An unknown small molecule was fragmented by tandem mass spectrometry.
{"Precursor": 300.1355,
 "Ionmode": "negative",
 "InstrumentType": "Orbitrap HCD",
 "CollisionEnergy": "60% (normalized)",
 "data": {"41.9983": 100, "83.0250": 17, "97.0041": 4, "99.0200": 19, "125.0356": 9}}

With [M-H]- as the ion type, we get M = 300.1355 + 1.0073 = 301.1428.
Within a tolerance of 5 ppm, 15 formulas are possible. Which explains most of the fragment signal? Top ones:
C16H19N3O3 +0.4 ppm, 100%
C11H20ClN7O +3.3 ppm, 85%
C13H20FN3O4 -3.3 ppm, 100%
C10H20N7O2P +3.9 ppm, 100%
C11H19F4N3O2 +4.8 ppm, 91%
Tied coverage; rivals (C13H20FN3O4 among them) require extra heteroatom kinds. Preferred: C16H19N3O3, +0.4 ppm, RDBE 9.
Observed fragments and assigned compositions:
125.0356 C5H5N2O2-, loss of C11H13NO
99.0200 C3H3N2O2-, loss of C13H15NO
97.0041 C3HN2O2-, loss of C13H17NO
83.0250 C3H3N2O-, loss of C13H15NO2
41.9983 CNO-, loss of C15H18N2O2; cyanate
Interpreted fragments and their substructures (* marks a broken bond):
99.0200 *N1C(=O)CNC1=O
97.0041 *N1C(=O)CNC1=O
Annotation: CCCc1ccc(C(=O)N2CC(N3C(=O)CNC3=O)C2)cc1, C16H19N3O3
